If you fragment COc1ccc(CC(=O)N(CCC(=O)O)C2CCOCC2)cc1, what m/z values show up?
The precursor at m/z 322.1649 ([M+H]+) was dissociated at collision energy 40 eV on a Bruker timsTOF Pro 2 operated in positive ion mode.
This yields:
# BIG PEAKS (above 30% of base peak)
121.065 [C8H9O+]
# MID-SIZE PEAKS (5-30%)
70.065 [C4H8N+], 84.044 [C4H6NO+], 102.055 [C4H8NO2+], 114.092 [C6H12NO+], 174.113 [C8H16NO3+]
# SMALL PEAKS (below 5%)
67.055 [C5H7+], 85.065 [C5H9O+], 90.055 [C3H8NO2+], 91.055 [C7H7+]
